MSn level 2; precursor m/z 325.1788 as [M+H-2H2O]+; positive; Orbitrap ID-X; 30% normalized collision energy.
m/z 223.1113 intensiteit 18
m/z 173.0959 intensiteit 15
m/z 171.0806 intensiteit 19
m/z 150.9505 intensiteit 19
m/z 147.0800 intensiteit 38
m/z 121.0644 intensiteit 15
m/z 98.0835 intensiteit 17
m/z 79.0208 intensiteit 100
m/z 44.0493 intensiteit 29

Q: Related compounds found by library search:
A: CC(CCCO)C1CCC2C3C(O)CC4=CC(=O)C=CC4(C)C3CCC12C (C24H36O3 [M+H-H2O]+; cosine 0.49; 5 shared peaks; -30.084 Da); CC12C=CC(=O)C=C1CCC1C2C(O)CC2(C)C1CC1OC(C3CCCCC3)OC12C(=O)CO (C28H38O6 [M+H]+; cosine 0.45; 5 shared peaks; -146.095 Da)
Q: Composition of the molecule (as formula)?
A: C21H28O5
Q: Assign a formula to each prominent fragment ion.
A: 223.1113 C16H15O+; 171.0806 C12H11O+; 147.0800 C10H11O+
Q: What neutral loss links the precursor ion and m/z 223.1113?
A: C5H10O2
Q: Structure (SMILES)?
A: CC12C=CC(=O)C=C1CCC1C2C(O)CC2(C)C1CCC2(O)C(=O)CO
Q: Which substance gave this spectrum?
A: prednisolone
